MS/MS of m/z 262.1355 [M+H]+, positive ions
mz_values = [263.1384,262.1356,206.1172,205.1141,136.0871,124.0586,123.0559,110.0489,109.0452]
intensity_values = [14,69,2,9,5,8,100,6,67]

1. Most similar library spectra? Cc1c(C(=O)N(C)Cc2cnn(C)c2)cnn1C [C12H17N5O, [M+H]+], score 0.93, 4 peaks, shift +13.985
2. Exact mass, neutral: 261.1277
3. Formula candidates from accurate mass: C14H16FN3O (+1.9 ppm), C11H17F2N3O2 (-2.5 ppm), C14H19N3S (-6.7 ppm), C8H18F3N3O3 (-6.9 ppm), C9H19N5O2S (+8.7 ppm); 12 CHNOPSFCl formulas within 10 ppm
4. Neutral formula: C14H16FN3O
5. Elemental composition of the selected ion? C14H17FN3O+
6. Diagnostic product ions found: 109.0452 = fluorobenzyl
7. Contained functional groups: amide, benzene ring, pyrazole, aryl fluoride
8. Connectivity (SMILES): Fc1ccccc1CN(C)C(=O)c1cnn(C)c1C
9. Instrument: Bruker timsTOF Pro 2
10. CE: 20 eV
11. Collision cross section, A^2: 157.1
